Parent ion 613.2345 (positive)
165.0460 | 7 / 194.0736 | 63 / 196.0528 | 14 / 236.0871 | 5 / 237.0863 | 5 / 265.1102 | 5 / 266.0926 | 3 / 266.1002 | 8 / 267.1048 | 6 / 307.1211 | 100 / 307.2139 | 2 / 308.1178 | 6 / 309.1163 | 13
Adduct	[2M+H]+
Formula	C16H19ClN2O2
Name	1-{3-[2-(2-chlorophenyl)pyrrolidine-1-carbonyl]azetidin-1-yl}ethan-1-one
Smiles	C1CCC(c2ccccc2Cl)N1C(=O)C1CN(C(C)=O)C1
Instrument	Bruker timsTOF Pro 2
Collision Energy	40 eV
Ccs	239.2
